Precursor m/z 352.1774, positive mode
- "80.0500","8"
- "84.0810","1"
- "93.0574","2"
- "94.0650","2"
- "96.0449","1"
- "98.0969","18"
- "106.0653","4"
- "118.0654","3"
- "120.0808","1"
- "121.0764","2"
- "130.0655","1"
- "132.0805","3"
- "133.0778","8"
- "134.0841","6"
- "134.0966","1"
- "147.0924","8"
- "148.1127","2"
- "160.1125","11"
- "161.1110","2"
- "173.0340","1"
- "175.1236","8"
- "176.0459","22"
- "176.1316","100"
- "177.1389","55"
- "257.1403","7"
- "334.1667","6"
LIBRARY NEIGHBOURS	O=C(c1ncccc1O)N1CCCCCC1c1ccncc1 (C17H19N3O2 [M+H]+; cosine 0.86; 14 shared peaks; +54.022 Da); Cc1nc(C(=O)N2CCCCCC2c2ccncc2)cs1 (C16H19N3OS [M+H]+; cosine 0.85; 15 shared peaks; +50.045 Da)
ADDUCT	[M+H]+
CANDIDATE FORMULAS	C19H21N5O2 (+1.7 ppm), C11H22F5N5O2 (+2.2 ppm), C24H21N3 (-9.8 ppm); 41 CHNOPSFCl formulas within 10 ppm
FORMULA	C19H21N5O2
FRAGMENTS	177.1389 C11H17N2+, 176.1316 C11H16N2+, 176.0459 C8H6N3O2+, 160.1125 C11H14N+, 98.0969 C6H12N+
SMILES	Cn1ncc2c(O)c(C(=O)N3CCCCCC3c3ccncc3)cnc21
NAME	1-methyl-5-[2-(pyridin-4-yl)azepane-1-carbonyl]-1H-pyrazolo[3,4-b]pyridin-4-ol
INSTRUMENT	Bruker timsTOF Pro 2
COLLISION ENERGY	40 eV
CCS	189.4
